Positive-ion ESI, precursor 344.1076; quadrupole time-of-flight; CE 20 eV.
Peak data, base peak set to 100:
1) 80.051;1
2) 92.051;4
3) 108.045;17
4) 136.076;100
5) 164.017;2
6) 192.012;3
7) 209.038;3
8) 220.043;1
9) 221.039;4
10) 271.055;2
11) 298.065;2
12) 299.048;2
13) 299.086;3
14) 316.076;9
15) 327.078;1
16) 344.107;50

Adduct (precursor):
[M+H]+
What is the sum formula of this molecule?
C17H17N3O3S
SMILES:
CCOc1ncccc1CNC(=O)Cc1csc(-c2ccoc2)n1
